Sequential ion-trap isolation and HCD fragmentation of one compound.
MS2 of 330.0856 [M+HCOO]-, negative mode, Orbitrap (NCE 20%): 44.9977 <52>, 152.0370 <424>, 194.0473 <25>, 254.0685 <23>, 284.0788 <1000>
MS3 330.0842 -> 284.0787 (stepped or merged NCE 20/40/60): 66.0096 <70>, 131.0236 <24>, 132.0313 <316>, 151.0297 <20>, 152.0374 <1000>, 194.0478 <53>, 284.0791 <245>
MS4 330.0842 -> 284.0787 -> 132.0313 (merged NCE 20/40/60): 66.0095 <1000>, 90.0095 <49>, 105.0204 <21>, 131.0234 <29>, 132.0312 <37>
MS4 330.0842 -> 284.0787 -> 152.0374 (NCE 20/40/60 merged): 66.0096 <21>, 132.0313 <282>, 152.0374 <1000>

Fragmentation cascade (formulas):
C11H13FN5O6- -(CH2O2)-> C10H11FN5O4- -(C5H9FO4)-> C5H2N5-
C11H13FN5O6- -(CH2O2)-> C10H11FN5O4- -(C5H8O4)-> C5H3FN5-
{"formula": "C10H12FN5O4", "smiles": "Nc1nc(F)nc2c1ncn2C1OC(CO)C(O)C1O", "name": "Fludarabine"}
